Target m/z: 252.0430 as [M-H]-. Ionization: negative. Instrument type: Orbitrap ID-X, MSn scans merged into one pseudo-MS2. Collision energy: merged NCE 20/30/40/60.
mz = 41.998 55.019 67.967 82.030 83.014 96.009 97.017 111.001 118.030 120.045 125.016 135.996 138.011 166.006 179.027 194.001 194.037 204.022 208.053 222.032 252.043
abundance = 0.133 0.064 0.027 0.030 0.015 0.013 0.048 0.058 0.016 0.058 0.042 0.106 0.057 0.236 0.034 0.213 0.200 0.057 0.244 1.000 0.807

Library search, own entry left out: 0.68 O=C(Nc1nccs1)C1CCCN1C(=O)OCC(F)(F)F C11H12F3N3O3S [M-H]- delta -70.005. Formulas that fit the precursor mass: C10H14ClF2NS (-0.3 ppm), C12H12ClNO3 (-1.2 ppm), C8H13FNO5P (-5.0 ppm); 14 CHNOPSFCl formulas within 5 ppm. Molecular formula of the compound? C12H12ClNO3. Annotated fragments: 222.032 C11H9ClNO2-, 208.053 C11H11ClNO-, 194.037 C10H9ClNO-, 166.006 C8H5ClNO-, 41.998 CNO-. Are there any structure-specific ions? 41.998 = cyanate. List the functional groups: carboxylic acid; lactam; benzene ring; aryl chloride. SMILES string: O=C(O)C1CC(=O)N(Cc2ccc(Cl)cc2)C1.
